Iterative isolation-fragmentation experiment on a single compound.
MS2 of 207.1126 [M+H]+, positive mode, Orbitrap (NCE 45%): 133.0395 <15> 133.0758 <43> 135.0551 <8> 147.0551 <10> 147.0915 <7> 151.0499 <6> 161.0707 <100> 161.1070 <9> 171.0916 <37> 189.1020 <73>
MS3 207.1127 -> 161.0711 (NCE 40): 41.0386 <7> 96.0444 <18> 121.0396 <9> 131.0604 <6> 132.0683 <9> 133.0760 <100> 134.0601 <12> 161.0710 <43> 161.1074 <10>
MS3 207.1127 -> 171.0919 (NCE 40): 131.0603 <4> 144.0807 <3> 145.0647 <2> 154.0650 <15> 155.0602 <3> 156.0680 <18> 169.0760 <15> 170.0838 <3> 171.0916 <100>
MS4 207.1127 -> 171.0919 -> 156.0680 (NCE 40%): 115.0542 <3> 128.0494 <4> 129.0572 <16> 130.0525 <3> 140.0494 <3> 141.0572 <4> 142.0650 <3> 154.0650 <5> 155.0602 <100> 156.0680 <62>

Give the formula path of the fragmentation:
C11H15N2O2+ -(C2H6O)-> C9H9N2O+
C11H15N2O2+ -(H4O2)-> C11H11N2+ -(CH3)-> C10H8N2+
Question: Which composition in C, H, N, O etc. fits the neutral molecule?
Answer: C11H14N2O2
Question: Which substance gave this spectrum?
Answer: 2-Piperidinonicotinic acid
Question: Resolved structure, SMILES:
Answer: O=C(O)c1cccnc1N1CCCCC1
